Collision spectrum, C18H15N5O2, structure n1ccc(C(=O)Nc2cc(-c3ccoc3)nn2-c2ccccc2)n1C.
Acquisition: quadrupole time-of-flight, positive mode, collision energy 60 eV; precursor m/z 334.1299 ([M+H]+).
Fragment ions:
77.040 (4)[C6H5+] 109.041 (100)[C5H5N2O+] 127.055 (2) 129.046 (6) 131.061 (3)
154.067 (5) 155.061 (2) 157.040 (6) 168.069 (4) 169.077 (5)
181.077 (9)[C12H9N2+] 182.084 (4)[C12H10N2+] 195.080 (4) 196.087 (4)[C12H10N3+] 223.074 (3)
